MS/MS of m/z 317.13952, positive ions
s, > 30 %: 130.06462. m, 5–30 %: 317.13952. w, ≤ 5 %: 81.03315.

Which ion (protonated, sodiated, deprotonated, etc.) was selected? [M+H]+. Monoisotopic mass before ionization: 316.1324. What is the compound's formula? C19H16N4O. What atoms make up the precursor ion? C19H17N4O+. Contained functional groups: amide, benzene ring, indole, pyrazole. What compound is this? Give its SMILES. O=C(Cn1ccc2ccccc21)Nc1ccc(-c2ccn[nH]2)cc1. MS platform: Orbitrap ID-X. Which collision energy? NCE 20.
